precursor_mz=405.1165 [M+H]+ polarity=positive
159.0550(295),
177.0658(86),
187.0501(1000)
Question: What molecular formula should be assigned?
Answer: C19H15F3N4O3
Question: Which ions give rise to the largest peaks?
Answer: 187.0501 C10H7N2O2+; 177.0658 C9H9N2O2+; 159.0550 C9H7N2O+
Question: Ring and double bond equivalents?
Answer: 13
Question: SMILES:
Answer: c1cc(OC2CN(C(=O)Cn3cnc4ccccc4c3=O)C2)cc(C(F)(F)F)n1
Question: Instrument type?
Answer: Orbitrap ID-X
Question: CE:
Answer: NCE 30
